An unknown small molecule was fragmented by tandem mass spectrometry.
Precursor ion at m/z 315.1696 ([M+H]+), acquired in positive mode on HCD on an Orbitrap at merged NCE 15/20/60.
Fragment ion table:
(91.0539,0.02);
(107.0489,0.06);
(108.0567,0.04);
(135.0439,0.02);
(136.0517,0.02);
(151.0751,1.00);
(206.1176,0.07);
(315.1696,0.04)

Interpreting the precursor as [M+H]+ gives M = 315.1696 - 1.0073, i.e. 314.1623 Da.
17 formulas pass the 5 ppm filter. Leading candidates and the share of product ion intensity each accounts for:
C13H23ClN6O +0.4 ppm, 100%
C12H23N6O2P +1.0 ppm, 100%
C18H22N2O3 -2.3 ppm, 100%
Tied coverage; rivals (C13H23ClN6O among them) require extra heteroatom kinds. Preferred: C18H22N2O3, -2.3 ppm, RDBE 9.
Product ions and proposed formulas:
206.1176 C12H16NO2+, loss of C6H7NO
151.0751 C9H11O2+, loss of C9H12N2O
108.0567 C7H8O+, loss of C11H15N2O2
107.0489 C7H7O+, loss of C11H16N2O2
Assign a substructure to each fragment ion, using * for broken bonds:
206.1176 *C1CN(Cc2cccc(OC)c2OC)C1
151.0751 *Cc1cccc(OC)c1OC
Assigned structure c1ccc(OC)c(OC)c1CN1CC(Oc2ccnc(C)c2)C1; molecular formula C18H22N2O3.
